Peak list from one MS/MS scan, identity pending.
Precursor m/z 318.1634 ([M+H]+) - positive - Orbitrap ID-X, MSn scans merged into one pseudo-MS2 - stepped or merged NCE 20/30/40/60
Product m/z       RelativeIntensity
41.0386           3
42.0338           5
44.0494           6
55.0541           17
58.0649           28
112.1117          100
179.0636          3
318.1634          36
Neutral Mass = 317.1562
Precursor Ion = C17H24N3OS+
Formula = C17H23N3OS
Rdbe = 8
Groups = amide; tertiary amine; benzene ring; thiazole
Smiles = Cc1cc(C)c2nc(NC(=O)CN3CCCCCC3)sc2c1
